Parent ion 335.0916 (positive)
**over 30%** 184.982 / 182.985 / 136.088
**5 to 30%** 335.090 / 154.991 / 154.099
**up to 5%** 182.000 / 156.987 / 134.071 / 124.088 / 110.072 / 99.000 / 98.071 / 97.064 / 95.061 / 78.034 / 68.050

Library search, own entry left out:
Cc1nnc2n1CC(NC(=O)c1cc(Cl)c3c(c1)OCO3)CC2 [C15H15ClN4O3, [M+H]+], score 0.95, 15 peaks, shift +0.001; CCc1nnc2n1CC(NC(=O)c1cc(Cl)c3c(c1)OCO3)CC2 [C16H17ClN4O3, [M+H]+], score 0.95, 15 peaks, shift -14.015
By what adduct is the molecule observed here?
[M+H]+
What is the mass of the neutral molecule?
334.0833
MolecularFormula:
C15H15ClN4O3
Rings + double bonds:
10
Can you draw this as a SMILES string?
Cc1nc2n(n1)CC(NC(=O)c1cc(Cl)c3c(c1)OCO3)CC2
Which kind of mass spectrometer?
Bruker timsTOF Pro 2
CE:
40 eV
CCS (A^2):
180.0
